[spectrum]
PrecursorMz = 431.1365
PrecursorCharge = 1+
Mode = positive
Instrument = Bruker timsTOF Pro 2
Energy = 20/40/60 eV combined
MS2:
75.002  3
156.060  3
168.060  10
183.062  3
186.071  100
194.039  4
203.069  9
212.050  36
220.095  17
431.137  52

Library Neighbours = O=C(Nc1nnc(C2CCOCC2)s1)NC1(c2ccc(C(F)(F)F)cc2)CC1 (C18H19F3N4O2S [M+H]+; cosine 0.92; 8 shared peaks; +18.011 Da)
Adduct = [M+H]+
Formula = C18H21F3N4O3S
Groups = methoxy, urea, benzene ring, trifluoromethyl
Smiles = COCC(NC(=O)Nc1nnc(C2CCOCC2)s1)c1cccc(C(F)(F)F)c1
Name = 1-{2-methoxy-1-[3-(trifluoromethyl)phenyl]ethyl}-3-[5-(oxan-4-yl)-1,3,4-thiadiazol-2-yl]urea
